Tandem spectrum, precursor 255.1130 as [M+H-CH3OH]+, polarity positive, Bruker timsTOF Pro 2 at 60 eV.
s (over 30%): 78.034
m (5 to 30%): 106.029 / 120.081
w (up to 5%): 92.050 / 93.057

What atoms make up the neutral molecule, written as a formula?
C16H18N2O3
Key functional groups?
amide; methoxy; pyridine; pyrrolidine; furan
Structural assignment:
COCc1ccc(C2CCCN2C(=O)c2cccnc2)o1
State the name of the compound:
3-{2-[5-(methoxymethyl)furan-2-yl]pyrrolidine-1-carbonyl}pyridine
